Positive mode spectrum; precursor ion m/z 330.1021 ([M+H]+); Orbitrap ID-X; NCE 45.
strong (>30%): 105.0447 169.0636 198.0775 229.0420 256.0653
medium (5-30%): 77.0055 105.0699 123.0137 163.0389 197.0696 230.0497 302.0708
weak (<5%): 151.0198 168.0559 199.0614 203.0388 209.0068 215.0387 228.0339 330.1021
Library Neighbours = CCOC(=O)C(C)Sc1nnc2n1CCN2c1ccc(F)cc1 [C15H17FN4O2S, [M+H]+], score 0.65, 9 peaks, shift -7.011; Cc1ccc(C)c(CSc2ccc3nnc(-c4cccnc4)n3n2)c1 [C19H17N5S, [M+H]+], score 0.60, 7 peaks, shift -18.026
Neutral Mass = 329.0946
Candidate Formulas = C15H21ClNO3P (+0.2 ppm), C15H15N5O2S (+0.5 ppm), C10H18F2N3O5P (-1.2 ppm), C10H15F4N5OS (+4.5 ppm); 30 CHNOPSFCl formulas within 5 ppm
Formula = C15H15N5O2S
Precursor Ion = C15H16N5O2S+
Fragments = 302.0708 C13H12N5O2S+, 256.0653 C12H10N5S+, 230.0497 C10H8N5S+, 228.0339 C10H6N5S+, 203.0388 C9H7N4S+, 198.0775 C10H8N5+, 197.0696 C10H7N5+, 77.0055 C2H5OS+
Groups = ester; thioether; pyridine
Smiles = CCOC(=O)C(C)Sc1ccc2nnc(-c3cccnc3)n2n1
